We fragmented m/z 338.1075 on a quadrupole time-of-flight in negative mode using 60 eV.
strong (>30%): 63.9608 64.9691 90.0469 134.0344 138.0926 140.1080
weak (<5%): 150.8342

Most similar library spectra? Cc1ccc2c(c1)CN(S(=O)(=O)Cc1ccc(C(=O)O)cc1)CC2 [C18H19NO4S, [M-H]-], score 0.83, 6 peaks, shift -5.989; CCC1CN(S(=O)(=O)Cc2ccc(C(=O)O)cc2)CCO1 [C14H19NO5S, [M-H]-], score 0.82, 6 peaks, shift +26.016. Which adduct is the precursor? [M-H]-. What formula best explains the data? C16H21NO5S. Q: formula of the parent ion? C16H20NO5S-. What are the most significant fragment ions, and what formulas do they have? 140.1080 C8H14NO-; 138.0926 C8H12NO-; 90.0469 C7H6-; 64.9691 HO2S-; 63.9608 O2S-. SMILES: O=C(O)c1cccc(CS(=O)(=O)N2CCOC3CCCCC32)c1. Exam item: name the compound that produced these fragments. 3-[(octahydro-2H-1,4-benzoxazine-4-sulfonyl)methyl]benzoic acid.
